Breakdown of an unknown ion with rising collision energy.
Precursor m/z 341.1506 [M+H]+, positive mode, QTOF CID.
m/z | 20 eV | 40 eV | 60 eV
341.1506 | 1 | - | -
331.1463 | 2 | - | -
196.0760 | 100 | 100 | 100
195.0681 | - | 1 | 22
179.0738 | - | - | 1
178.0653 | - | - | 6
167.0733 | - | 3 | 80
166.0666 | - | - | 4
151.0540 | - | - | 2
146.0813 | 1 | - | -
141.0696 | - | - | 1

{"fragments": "196.0760 C13H10NO+, 195.0681 C13H9NO+, 167.0733 C12H9N+", "formula": "C19H20N2O4", "smiles": "O=C(O)CC1CN(C(=O)c2ccccc2Nc2ccccc2)CCO1", "name": "2-{4-[2-(phenylamino)benzoyl]morpholin-2-yl}acetic acid"}
